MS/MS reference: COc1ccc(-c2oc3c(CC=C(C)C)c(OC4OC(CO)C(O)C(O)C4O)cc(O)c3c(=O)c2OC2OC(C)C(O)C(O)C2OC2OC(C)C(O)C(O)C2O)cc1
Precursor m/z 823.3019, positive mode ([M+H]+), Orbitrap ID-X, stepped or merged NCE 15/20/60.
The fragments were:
m/z & INTENSITY \\
57.0331 & 6 \\
71.0487 & 30 \\
83.0487 & 13 \\
85.0280 & 47 \\
111.0438 & 6 \\
129.0542 & 29 \\
239.0923 & 6 \\
313.0709 & 100 \\
369.1333 & 38 \\
531.1864 & 20 \\
